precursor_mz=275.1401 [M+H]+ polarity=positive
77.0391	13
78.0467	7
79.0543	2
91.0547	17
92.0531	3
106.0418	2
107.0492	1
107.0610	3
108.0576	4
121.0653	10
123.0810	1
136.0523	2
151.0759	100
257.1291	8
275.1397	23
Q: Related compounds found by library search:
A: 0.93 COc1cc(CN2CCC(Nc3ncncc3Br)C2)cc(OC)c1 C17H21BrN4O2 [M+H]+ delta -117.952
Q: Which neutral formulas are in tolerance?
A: C14H23ClO3 (-2.7 ppm), C7H20ClFN6O2 (+2.9 ppm), C15H18N2O3 (+3.9 ppm), C12H22ClF3O (+6.2 ppm), C11H22F3O2P (+6.8 ppm); 19 CHNOPSFCl formulas within 10 ppm
Q: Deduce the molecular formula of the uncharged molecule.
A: C15H18N2O3
Q: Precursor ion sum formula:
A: C15H19N2O3+
Q: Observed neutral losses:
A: H2O (water) to 257.1291
Q: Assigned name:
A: (2-{[(3,5-dimethoxyphenyl)methyl]amino}pyridin-3-yl)methanol
Q: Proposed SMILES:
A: COc1cc(CNc2ncccc2CO)cc(OC)c1
Q: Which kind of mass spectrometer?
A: Bruker timsTOF Pro 2
Q: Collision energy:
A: stepped 20/40/60 eV
